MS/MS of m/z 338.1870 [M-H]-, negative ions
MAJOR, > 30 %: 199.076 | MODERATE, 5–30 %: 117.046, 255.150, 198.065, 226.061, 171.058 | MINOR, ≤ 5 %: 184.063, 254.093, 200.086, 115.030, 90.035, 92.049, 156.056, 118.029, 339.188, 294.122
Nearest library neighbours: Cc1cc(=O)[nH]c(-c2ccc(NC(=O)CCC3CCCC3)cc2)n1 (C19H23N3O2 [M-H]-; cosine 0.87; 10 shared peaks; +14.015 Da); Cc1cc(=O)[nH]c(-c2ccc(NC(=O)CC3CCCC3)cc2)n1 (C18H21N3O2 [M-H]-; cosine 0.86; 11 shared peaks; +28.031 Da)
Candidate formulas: C20H25N3O2 (-1.2 ppm), C19H30ClNO2 (-6.6 ppm), C15H31ClFN3S (+9.3 ppm); 28 CHNOPSFCl formulas within 10 ppm
Give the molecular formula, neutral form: C20H25N3O2
Please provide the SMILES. Cc1cc(=O)[nH]c(-c2ccc(NC(=O)C3CCCCC3(C)C)cc2)n1
Which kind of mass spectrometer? Bruker timsTOF Pro 2
CE: 60 eV
Collision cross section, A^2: 205.1
